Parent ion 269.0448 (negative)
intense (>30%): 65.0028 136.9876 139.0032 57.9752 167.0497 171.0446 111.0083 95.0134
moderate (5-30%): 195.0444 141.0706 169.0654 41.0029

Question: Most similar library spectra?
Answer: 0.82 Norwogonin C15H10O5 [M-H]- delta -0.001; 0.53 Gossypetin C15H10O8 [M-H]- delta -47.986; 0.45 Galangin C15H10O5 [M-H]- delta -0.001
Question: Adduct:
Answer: [M-H]-
Question: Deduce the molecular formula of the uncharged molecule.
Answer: C15H10O5
Question: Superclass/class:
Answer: Flavonoids / Flavones
Question: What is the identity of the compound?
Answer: baicalein
Question: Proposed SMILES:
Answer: O=c1cc(-c2ccccc2)oc2cc(O)c(O)c(O)c12
Question: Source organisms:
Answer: Scutellaria baicalensis, Scutellaria orientalis, Oroxylum indicum, Scutellaria lateriflora and 16 more
Question: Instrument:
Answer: Orbitrap ID-X
Question: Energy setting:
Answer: 60% (normalized)
